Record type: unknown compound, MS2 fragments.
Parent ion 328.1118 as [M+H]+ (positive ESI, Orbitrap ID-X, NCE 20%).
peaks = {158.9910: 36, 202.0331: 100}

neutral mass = 327.1053
precursor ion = C14H19FN3O3S+
fragments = 202.0331 C8H9FNO2S+, 158.9910 C6H4FO2S+
formula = C14H18FN3O3S
rdbe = 7
groups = sulfonamide, benzene ring, aryl fluoride
smiles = CN(Cc1noc(C(C)(C)C)n1)S(=O)(=O)c1ccc(F)cc1
